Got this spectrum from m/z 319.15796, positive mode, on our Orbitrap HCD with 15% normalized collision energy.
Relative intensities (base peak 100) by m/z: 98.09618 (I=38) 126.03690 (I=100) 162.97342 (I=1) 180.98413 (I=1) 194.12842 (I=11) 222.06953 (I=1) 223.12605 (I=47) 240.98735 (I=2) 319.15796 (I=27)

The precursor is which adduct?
[M+H]+
Molecular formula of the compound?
C16H22N4OS
Suggested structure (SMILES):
Cc1nc(C)c(CN2CCC(COc3cnccn3)CC2)s1
